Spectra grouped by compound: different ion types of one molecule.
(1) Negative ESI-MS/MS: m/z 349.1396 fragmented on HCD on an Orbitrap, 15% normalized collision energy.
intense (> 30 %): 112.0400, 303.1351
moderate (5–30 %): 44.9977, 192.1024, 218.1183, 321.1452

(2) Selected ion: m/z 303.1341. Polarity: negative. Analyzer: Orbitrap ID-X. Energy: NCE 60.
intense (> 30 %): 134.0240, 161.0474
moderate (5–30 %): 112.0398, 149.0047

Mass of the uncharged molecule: 304.1414 from 349.1396 as [M+HCOO]-; 304.1414 from 303.1341 as [M-H]-.
Formula: C16H20N2O4
Fragments: from the [M-H]- precursor, 161.0474 C9H7NO2-, 134.0240 C7H4NO2-, 112.0398 C5H6NO2-
Smiles: C1C2CN(C(=O)Nc3ccc(OCCCC)cc3)C1C(=O)O2
